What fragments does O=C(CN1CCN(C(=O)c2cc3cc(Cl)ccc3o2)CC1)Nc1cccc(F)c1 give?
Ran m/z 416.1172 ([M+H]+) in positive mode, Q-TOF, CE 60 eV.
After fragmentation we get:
MZ = { 98.084,123.000,178.990,222.032,248.047 };
y = { 4,20,100,8,8 };
assignment = ["C5H10N2+","C7H4Cl+","","C11H9ClNO2+","C13H11ClNO2+"]
Collision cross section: 209.4
